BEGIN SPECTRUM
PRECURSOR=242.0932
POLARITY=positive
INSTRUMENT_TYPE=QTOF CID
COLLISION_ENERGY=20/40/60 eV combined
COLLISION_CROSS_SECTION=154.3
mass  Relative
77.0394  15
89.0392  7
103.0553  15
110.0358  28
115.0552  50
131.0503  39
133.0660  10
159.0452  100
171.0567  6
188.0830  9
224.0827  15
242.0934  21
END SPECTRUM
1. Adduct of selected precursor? [M+H]+
2. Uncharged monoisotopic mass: 241.0851
3. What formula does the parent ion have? C13H12N3O2+
4. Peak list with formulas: 159.0452 C10H7O2+, 131.0503 C9H7O+, 115.0552 C9H7+
5. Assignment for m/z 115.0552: C9H7+
6. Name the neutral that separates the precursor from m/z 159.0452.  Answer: C3H5N3
7. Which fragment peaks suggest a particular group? 77.0394 = phenyl
8. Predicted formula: C13H11N3O2
9. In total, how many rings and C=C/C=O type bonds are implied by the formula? 10
10. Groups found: amide, benzene ring, pyrazole
11. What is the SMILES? O=C(Nc1cc[nH]n1)C1=Cc2ccccc2OC1
12. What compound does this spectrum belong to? N-(1H-pyrazol-3-yl)-2H-chromene-3-carboxamide
